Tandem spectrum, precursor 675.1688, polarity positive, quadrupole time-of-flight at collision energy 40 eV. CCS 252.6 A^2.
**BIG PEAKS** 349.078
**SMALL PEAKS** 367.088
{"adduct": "[2M+Na]+", "formula": "C15H16F2N2O2S"}
